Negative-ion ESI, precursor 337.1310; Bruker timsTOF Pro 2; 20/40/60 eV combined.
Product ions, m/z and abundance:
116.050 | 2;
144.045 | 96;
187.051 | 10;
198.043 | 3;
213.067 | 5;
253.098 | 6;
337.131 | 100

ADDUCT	[M-H]-
FRAGMENTS	253.098 C15H13N2O2-; 213.067 C12H9N2O2-; 187.051 C10H7N2O2-; 144.045 C9H6NO-
FORMULA	C18H18N4O3
RDBE	12
SMILES	Cc1noc(C2CCN(C(=O)c3cc4ccccc4c(=O)[nH]3)CC2)n1
